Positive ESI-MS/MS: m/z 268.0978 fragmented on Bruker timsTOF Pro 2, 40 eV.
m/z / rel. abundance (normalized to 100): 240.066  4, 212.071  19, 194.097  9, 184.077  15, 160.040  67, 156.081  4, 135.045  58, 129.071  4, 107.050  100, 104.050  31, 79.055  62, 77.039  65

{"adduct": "[M+H-NH3]+", "precursor_ion": "C16H14NO3+", "fragments": "160.040 C9H6NO2+; 107.050 C7H7O+; 77.039 C6H5+", "formula": "C16H16N2O3", "smiles": "Cc1ccc(C(N)=O)c(NC(=O)c2ccoc2C2CC2)c1", "name": "N-(2-carbamoyl-5-methylphenyl)-2-cyclopropylfuran-3-carboxamide"}
